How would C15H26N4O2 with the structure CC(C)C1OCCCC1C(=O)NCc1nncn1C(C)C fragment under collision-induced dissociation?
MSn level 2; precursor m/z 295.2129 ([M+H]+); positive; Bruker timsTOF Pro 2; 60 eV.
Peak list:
large (>30%) at m/z 70.0403,82.0403,99.0673.
medium (5-30%) at m/z 67.0544,71.0497,79.0549,81.0700.
small (<5%) at m/z 91.0555,109.1016.
CCS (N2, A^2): 173.1
